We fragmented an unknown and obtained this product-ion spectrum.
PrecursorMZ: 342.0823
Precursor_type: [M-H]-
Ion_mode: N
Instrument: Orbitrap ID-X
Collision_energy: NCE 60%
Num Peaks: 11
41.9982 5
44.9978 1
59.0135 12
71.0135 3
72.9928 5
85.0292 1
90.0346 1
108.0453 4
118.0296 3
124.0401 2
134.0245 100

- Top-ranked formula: C14H17NO9
- Molecule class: Carbohydrates and carbohydrate conjugates
- Propose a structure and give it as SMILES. O1c2ccccc2N(O)C(=O)C1OC1OC(CO)C(O)C(O)C1O
- Annotated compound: DIBOA beta-D-glucoside
- Which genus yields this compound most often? Acanthus
